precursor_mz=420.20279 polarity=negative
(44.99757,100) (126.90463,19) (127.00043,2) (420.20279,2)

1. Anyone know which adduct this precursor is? [M+HCOO]-
2. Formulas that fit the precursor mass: C11H27F2N7O5 (+1.1 ppm), C22H25N5O (-3.5 ppm), C11H31Cl2N9O (+4.6 ppm), C11H30FN7O4S (-4.8 ppm); 24 CHNOPSFCl formulas within 5 ppm
3. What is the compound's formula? C22H25N5O
4. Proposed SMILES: Cc1cncn1C1CCN(C(=O)c2cn(CCCC#N)c3ccccc23)CC1
5. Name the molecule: 4-{3-[4-(5-methyl-1H-imidazol-1-yl)piperidine-1-carbonyl]-1H-indol-1-yl}butanenitrile
6. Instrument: Orbitrap ID-X, MSn scans merged into one pseudo-MS2
7. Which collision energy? NCE 15/20/40/60 merged
